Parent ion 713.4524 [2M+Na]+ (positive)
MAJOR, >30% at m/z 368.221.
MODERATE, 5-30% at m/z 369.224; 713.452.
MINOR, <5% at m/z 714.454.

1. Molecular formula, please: C21H31NO3
2. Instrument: Bruker timsTOF Pro 2
3. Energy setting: stepped 20/40/60 eV
4. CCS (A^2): 273.6
